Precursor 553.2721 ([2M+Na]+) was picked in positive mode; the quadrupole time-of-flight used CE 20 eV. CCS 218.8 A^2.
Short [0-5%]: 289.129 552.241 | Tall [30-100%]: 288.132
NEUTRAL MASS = 265.1426
FORMULA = C13H19N3O3
FRAGMENTS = 288.132 C13H19N3NaO3+
